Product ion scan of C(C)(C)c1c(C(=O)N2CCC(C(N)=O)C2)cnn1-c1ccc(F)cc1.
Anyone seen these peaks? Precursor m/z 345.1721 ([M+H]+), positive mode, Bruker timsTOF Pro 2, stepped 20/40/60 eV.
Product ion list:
(231.093, 100) C13H12FN2O+; (345.173, 25) C18H22FN4O2+; (215.062, 19) C12H8FN2O+; (122.041, 7); (187.067, 6) C11H8FN2+
(203.098, 4) C12H12FN2+; (162.070, 4); (95.030, 3) C6H4F+; (161.061, 3); (189.047, 2) C10H6FN2O+
(98.061, 2) C5H8NO+; (148.057, 2)
